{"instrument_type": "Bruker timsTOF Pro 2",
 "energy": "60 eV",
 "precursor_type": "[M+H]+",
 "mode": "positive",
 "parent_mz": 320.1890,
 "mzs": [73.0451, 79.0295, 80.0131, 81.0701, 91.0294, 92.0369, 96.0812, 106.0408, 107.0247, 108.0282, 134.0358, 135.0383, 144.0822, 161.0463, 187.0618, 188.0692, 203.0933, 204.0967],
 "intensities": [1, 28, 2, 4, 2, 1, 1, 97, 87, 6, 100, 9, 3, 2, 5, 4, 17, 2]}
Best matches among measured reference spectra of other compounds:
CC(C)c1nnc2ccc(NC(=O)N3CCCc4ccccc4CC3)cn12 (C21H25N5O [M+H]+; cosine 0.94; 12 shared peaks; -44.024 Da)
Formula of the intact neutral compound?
C16H22FN5O
Major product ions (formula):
203.0933 C10H11N4O+; 188.0692 C9H8N4O+; 187.0618 C9H7N4O+; 81.0701 C6H9+; 79.0295 C4H3N2+
Known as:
3-fluoro-3-methyl-N-[3-(propan-2-yl)-[1,2,4]triazolo[4,3-a]pyridin-6-yl]piperidine-1-carboxamide
Structure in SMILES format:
N(C(=O)N1CCCC(C)(F)C1)c1ccc2nnc(C(C)C)n2c1
